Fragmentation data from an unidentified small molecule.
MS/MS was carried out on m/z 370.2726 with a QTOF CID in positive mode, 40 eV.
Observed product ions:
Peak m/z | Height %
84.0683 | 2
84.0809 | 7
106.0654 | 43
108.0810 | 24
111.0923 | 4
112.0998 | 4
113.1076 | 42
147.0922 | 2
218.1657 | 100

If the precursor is [M+H]+, then M = 370.2726 - 1.0073 = 369.2653 Da.
Note: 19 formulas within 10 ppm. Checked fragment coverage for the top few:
C17H32FN7O +0.2 ppm, 100%
C19H36ClN5 -1.6 ppm, 56%
C20H31N7 +3.3 ppm, 100%
C17H35N7S -5.8 ppm, 100%
Tied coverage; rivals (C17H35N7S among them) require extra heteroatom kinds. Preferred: C20H31N7, +3.3 ppm, RDBE 9.
My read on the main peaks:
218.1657 C13H20N3+, loss of C7H12N4
113.1076 C6H13N2+, loss of C14H19N5
112.0998 C6H12N2+, loss of C14H20N5
111.0923 C6H11N2+, loss of C14H21N5
108.0810 C7H10N+, loss of C13H22N6
106.0654 C7H8N+, loss of C13H24N6
84.0809 C5H10N+, loss of C15H22N6
Annotation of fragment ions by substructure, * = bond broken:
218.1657 *C(C)N1CCN(C(C)c2cccnc2)CC1
108.0810 *C(C)c1cccnc1
106.0654 *C(C)c1cccnc1
These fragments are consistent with 1-[1-(1-cyclohexyl-1H-1,2,3,4-tetrazol-5-yl)ethyl]-4-[1-(pyridin-3-yl)ethyl]piperazine, C20H31N7 (c1cncc(C(C)N2CCN(C(C)c3nnnn3C3CCCCC3)CC2)c1).
